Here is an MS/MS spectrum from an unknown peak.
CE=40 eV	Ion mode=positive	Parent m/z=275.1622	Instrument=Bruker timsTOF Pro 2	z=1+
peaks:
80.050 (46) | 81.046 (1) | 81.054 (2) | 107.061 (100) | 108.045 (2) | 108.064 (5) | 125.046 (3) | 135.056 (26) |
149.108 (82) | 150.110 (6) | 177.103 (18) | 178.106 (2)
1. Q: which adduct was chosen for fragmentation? [M+H]+
2. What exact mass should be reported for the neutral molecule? 274.1542
3. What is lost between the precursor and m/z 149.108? C4H6N4O
4. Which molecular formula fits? C13H18N6O
5. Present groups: amide; pyrazole
6. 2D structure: C1CC1c1c(C(=O)Nc2nncn2C)cnn1CCC
